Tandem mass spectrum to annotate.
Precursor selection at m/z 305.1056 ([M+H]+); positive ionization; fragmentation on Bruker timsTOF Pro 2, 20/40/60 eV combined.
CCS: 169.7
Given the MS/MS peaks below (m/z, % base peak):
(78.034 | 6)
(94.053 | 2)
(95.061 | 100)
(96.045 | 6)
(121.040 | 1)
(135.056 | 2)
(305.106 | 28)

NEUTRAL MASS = 304.0979
PRECURSOR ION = C16H18ClN2O2+
FRAGMENTS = 95.061 C5H7N2+; 78.034 C5H4N+
FORMULA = C16H17ClN2O2
RDBE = 9
GROUPS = amide, benzene ring, pyridine, aryl chloride
SMILES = Cc1cc(Cl)ccc1OCCCC(=O)Nc1ccncc1
